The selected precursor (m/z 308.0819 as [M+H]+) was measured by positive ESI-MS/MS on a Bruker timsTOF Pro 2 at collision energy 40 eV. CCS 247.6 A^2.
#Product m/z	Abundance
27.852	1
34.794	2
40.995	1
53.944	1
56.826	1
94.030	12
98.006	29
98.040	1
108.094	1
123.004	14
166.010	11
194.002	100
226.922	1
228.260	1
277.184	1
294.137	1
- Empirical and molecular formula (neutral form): C12H13N5O3S
- Which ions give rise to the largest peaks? 194.002 C7H4N3O2S+, 94.030 C5H4NO+
- Substructure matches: amide; urea; pyrrolidine; furan
- Proposed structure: NC(=O)C1CCN(C(=O)Nc2nnc(-c3ccco3)s2)C1
